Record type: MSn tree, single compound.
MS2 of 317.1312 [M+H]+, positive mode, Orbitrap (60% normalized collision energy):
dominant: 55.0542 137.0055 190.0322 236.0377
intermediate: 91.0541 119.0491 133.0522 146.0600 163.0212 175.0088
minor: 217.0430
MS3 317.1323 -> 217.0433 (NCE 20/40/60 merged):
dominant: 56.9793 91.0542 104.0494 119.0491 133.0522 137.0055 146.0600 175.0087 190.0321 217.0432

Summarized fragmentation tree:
C17H21N2O2S+ -(C6H12O)-> C11H9N2OS+
formula: C17H20N2O2S
smiles: COc1ccccc1-c1nc(C(=O)NC2CCCCC2)cs1
